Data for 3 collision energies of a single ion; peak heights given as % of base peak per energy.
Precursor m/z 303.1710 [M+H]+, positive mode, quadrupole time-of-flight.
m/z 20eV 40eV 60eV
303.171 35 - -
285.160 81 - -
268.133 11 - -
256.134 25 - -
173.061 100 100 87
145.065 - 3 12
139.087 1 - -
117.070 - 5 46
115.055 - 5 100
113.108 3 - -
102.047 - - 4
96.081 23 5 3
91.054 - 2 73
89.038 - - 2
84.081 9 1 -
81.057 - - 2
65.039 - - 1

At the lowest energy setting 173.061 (C11H9O2+) is the base peak; at the highest, 115.055 (C9H7+) is.
{"fragments": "285.160 C17H21N2O2+; 268.133 C17H18NO2+; 256.134 C16H18NO2+; 173.061 C11H9O2+; 145.065 C10H9O+; 117.070 C9H9+; 115.055 C9H7+; 96.081 C6H10N+", "formula": "C17H22N2O3", "smiles": "Cc1cc2occ(C(=O)N3CCC(O)(CN)CC3)c2cc1C"}
